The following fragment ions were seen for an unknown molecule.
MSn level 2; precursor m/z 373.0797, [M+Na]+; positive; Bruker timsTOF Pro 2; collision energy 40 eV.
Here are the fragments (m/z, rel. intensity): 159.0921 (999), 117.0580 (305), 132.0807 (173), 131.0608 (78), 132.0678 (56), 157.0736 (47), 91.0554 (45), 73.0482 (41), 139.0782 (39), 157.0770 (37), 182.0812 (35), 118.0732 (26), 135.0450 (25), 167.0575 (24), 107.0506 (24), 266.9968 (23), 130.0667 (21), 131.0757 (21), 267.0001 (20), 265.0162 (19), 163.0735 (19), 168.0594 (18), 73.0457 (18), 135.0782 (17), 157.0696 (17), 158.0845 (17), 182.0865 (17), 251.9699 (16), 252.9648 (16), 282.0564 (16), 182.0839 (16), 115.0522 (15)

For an [M+Na]+ ion, the uncharged species has mass 373.0797 - 22.9892 = 350.0905 Da.
Accurate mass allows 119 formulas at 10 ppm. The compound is C17H16F2N2O2S (+1.2 ppm, 10 rings plus double bonds).
My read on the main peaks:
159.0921 C10H11N2+, loss of C7H5F2NaO2S
132.0678 C8H8N2+, loss of C9H8F2NaO2S
131.0608 C8H7N2+, loss of C9H9F2NaO2S
The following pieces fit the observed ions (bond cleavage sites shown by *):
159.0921 *N(CC)c1ccc2[nH]ccc2c1
132.0678 *N(*)c1ccc2[nH]ccc2c1
131.0608 *N(*)c1ccc2[nH]ccc2c1
We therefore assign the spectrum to CCN(c1ccc2[nH]ccc2c1)S(=O)(=O)Cc1c(F)cccc1F, a compound of formula C17H16F2N2O2S.
